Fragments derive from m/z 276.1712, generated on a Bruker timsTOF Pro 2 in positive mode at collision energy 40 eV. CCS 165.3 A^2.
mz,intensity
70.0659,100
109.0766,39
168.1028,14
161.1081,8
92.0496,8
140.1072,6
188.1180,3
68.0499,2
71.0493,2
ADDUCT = [M+H]+
NEUTRAL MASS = 275.1634
PRECURSOR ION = C15H22N3O2+
DIAGNOSTIC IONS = 70.0659 = pyrrolinium (proline/pyrrolidine immonium)
FORMULA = C15H21N3O2
RDBE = 7
GROUPS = amide; pyridine; pyrrolidine
NAME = 1-butanoyl-N-(6-methylpyridin-2-yl)pyrrolidine-2-carboxamide
SMILES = CCCC(=O)N1CCCC1C(=O)Nc1cccc(C)n1
